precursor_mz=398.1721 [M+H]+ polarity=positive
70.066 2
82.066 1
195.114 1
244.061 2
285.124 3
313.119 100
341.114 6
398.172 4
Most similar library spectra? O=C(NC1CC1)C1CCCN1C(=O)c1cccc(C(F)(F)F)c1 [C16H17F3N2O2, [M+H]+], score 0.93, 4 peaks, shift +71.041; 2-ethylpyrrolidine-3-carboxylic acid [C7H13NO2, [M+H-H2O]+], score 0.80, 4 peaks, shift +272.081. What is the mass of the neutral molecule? 397.1638. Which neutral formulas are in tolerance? C19H28FN3OS2 (-2.4 ppm), C21H23N3O5 (+2.7 ppm), C18H25ClFN5O2 (-8.2 ppm); 109 CHNOPSFCl formulas within 10 ppm. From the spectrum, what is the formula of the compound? C21H23N3O5. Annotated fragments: 341.114 C18H17N2O5+, 313.119 C17H17N2O4+. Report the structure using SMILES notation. O=C(Nc1cccc(OCC(=O)N2CCCC2C(=O)NC2CC2)c1)c1ccco1. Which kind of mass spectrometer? Bruker timsTOF Pro 2. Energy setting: 20 eV. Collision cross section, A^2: 187.1.
